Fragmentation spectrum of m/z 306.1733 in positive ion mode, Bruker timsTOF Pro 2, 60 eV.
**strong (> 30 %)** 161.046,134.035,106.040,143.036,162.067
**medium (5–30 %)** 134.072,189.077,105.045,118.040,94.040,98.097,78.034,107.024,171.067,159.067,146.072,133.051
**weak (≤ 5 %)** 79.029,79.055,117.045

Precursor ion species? [M+H]+. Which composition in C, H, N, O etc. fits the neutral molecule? C15H20FN5O. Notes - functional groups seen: amide, pyrazole. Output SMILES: CCn1cc(-c2n[nH]cc2C(=O)N2CCCCC(F)C2)cn1. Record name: 1'-ethyl-4-(3-fluoroazepane-1-carbonyl)-1H,1'H-3,4'-bipyrazole.
